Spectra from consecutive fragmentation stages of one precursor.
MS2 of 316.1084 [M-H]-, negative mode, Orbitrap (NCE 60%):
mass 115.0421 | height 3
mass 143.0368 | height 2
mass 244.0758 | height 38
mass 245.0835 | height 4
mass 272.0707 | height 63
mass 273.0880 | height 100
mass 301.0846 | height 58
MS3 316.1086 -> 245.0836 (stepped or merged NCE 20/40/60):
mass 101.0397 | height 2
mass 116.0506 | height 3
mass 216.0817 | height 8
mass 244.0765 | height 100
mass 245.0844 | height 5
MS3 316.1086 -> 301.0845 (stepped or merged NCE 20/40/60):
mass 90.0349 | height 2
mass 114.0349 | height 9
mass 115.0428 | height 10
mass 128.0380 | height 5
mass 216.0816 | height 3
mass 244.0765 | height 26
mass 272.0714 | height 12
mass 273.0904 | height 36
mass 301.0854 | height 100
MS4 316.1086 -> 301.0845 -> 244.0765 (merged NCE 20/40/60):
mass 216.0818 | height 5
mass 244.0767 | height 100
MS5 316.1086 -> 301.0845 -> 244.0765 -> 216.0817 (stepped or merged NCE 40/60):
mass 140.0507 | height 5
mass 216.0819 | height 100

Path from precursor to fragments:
C19H14N3O2- -(CH3)-> C18H11N3O2-
What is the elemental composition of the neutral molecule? C19H15N3O2. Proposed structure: COc1cccc(-c2cc3nc(-c4ccccc4)cc(=O)n3[nH]2)c1.
